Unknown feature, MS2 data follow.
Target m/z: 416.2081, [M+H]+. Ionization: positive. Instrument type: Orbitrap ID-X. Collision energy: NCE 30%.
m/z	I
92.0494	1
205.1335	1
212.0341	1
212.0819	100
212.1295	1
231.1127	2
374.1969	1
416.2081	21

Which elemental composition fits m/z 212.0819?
C12H10N3O+
Product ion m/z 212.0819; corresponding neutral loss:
C12H16N2O
Chemical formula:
C24H25N5O2
What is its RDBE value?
15
What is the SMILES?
CC(=O)N1CC(C)(C)c2ccc(NC(=O)c3cccnc3NCc3ccncc3)cc21
